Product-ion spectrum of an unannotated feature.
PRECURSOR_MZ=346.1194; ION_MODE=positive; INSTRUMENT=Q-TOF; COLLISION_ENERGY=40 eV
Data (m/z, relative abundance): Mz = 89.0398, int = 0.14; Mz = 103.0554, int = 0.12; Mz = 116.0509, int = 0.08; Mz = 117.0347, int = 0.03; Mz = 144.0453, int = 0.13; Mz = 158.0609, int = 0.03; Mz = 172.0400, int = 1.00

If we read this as [M+H]+, the neutral should be 346.1194 - 1.0073 = 345.1121 Da.
There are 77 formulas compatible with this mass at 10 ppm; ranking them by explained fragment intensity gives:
C13H15N9OS +0.3 ppm, 100%
C17H16FN3O4 -1.0 ppm, 100%
C20H15N3O3 +2.3 ppm, 100%
C18H20NO4P -2.5 ppm, 100%
C19H20ClNO3 -3.0 ppm, 100%
Candidate C20H15N3O3 preferred (+2.3 ppm, RDBE 15); candidates such as C13H15N9OS achieve the same coverage only with more heteroatom kinds.
Consistent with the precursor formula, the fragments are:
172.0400 C10H6NO2+, loss of C10H10N2O
158.0609 C10H8NO+, loss of C10H8N2O2
144.0453 C9H6NO+, loss of C11H10N2O2
116.0509 C8H6N+, loss of C12H10N2O3
89.0398 C7H5+, loss of C13H11N3O3
Cleaved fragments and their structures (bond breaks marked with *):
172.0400 *C(=O)c1ccc(-c2cnco2)cc1
158.0609 *Cc1ncc(-c2ccccc2)o1
So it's O=C(NCc1ncc(-c2ccccc2)o1)c1ccc(-c2cnco2)cc1, which fits C20H15N3O3.
